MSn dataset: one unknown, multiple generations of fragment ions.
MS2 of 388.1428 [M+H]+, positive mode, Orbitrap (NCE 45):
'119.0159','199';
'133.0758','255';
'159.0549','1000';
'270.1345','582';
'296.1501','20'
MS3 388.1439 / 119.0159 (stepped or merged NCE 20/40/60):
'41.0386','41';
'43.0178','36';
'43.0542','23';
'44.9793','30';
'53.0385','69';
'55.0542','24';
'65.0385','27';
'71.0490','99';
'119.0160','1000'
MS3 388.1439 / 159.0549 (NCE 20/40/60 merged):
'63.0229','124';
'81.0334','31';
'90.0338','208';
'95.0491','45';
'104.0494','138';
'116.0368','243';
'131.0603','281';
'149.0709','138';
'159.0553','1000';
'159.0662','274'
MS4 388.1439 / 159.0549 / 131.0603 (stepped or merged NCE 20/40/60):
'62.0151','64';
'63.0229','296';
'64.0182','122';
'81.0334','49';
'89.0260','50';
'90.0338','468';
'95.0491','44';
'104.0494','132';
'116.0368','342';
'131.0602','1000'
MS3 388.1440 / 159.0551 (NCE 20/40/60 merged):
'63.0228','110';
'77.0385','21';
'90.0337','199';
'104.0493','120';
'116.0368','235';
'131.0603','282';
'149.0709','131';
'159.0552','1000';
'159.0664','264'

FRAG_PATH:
C18H22N5O3S+, minus C14H15N5O gives C4H7O2S+
C18H22N5O3S+, minus C9H15N3O2S gives C9H7N2O+
1. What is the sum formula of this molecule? C18H21N5O3S
2. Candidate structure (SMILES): Cc1nn(C2CCS(=O)(=O)C2)c(C)c1NC(=O)c1ccc2c(c1)ncn2C
